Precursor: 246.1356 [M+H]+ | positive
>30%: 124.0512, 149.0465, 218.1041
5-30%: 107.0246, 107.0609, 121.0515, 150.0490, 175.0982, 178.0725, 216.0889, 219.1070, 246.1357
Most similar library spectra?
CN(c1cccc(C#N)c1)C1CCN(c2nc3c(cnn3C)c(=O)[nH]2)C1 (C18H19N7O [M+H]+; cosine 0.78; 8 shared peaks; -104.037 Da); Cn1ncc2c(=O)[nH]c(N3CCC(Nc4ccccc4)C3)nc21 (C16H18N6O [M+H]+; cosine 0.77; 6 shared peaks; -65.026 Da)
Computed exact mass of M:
245.1277
Candidate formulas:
C12H15N5O (+2.7 ppm), C6H17F2N5O3 (-6.6 ppm), C11H19NO5 (+8.2 ppm); 8 CHNOPSFCl formulas within 10 ppm
Write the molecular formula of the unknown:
C12H15N5O
Looking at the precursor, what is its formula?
C12H16N5O+
Note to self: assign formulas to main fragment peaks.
218.1041 C10H12N5O+, 216.0889 C10H10N5O+, 178.0725 C7H8N5O+, 149.0465 C6H5N4O+, 121.0515 C5H5N4+
Q: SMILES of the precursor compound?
Cn1ncc2c(=O)[nH]c(N3CCCC4CC43)nc21
Proper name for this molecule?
6-{2-azabicyclo[4.1.0]heptan-2-yl}-1-methyl-1H,4H,5H-pyrazolo[3,4-d]pyrimidin-4-one
Which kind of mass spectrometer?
Bruker timsTOF Pro 2
Which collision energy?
40 eV
CCS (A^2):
156.4
